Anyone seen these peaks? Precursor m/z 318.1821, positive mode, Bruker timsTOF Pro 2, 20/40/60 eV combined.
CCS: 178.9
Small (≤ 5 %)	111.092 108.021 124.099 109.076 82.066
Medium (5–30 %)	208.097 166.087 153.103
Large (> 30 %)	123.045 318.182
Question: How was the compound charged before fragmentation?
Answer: [M+H]+
Question: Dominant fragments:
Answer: 208.097 C11H14NO3+, 166.087 C9H12NO2+, 123.045 C7H7O2+
Question: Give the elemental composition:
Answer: C17H23N3O3
Question: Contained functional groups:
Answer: amide; morpholine; furan; pyrazole
Question: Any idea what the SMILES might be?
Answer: CCc1ccc(C(=O)N2CCOCC2c2c(C)nn(C)c2C)o1
